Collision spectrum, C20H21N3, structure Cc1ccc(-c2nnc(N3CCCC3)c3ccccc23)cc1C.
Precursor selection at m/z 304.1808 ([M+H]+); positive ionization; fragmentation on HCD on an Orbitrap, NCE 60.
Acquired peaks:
>30%: 105.0694 [C8H9+], 107.0850 [C8H11+], 129.0441 [C8H5N2+], 233.1071 [C16H13N2+], 235.1231 [C16H15N2+], 249.1384, 304.1812 [C20H22N3+]. 5-30%: 276.1493 [C18H18N3+].
